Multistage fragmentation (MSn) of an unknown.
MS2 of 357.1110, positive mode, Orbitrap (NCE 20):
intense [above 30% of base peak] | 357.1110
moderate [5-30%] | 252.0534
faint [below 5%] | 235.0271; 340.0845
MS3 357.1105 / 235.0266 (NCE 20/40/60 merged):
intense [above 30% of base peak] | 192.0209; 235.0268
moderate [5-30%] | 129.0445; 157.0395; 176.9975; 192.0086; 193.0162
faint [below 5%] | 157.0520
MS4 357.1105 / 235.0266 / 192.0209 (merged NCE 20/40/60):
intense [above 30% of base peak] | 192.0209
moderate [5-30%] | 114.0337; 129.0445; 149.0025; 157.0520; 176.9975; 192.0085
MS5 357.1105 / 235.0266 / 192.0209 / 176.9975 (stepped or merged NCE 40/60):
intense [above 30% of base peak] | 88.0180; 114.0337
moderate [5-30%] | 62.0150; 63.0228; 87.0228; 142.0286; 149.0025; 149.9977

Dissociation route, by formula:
C18H18ClN4O2+, minus C7H10N2 gives C11H8ClN2O2+, minus CHNO gives C10H7ClNO+, minus CH3 gives C9H4ClNO+
{"adduct": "[M+H]+", "formula": "C18H17ClN4O2", "smiles": "COc1cc2c(NC(C)c3ccccn3)c(C(N)=O)cnc2cc1Cl", "name": "(R)-7-chloro-6-methoxy-4-((1-(pyridin-2-yl)ethyl)amino)quinoline-3-carboxamide"}
